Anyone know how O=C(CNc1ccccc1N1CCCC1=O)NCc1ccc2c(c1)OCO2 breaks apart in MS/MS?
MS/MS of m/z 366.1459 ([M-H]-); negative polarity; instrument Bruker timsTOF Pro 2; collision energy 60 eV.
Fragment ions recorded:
Mass	Rel. Int.	assignment
91.019	999	C6H3O-
116.051	50	C8H6N-
117.046	680
120.044	273
121.032	32	C7H5O2-
131.064	71	C8H7N2-
145.076	62
157.076	141
169.078	23	C11H9N2-
175.088	25
Collision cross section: 191.7
